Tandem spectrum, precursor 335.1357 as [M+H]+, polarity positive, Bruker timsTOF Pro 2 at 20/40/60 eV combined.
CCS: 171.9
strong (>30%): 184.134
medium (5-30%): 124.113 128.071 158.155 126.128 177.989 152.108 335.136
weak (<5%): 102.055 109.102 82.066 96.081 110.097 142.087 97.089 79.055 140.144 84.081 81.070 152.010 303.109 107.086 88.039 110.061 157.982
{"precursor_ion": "C13H21F2N4O2S+", "formula": "C13H20F2N4O2S", "groups": "methoxy, urea, pyrrolidine", "smiles": "CCCC1(COC)CCCN1C(=O)Nc1nnc(C(F)F)s1", "name": "N-[5-(difluoromethyl)-1,3,4-thiadiazol-2-yl]-2-(methoxymethyl)-2-propylpyrrolidine-1-carboxamide"}
